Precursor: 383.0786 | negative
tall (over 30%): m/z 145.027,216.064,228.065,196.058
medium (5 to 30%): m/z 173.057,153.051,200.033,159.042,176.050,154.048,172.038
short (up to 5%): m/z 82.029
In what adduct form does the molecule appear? [M-H]-
Which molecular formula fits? C18H16ClF3N2O2
Proposed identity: 3-[(2-chlorophenyl)formamido]-N-{[3-(trifluoromethyl)phenyl]methyl}propanamide
In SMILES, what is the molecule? O=C(CCNC(=O)c1ccccc1Cl)NCc1cccc(C(F)(F)F)c1
Which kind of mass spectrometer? Bruker timsTOF Pro 2
Which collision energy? 40 eV
CCS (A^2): 185.0
